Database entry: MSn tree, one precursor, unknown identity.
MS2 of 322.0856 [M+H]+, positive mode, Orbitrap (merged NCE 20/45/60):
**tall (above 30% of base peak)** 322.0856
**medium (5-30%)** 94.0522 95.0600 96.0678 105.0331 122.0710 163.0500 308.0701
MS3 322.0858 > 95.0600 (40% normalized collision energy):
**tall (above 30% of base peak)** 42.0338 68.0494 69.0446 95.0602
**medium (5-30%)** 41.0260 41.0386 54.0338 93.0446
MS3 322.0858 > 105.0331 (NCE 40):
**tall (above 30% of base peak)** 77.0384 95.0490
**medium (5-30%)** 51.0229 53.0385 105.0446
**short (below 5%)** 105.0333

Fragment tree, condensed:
C14H16N3O4S+ -(C9H9NO4S)-> C5H7N2+
C14H16N3O4S+ -(C7H11N3O3S)-> C7H5O+
Which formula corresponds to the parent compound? C14H15N3O4S. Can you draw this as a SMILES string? COC(=O)c1ccc(S(=O)(=O)N2CCn3nccc3C2)cc1.
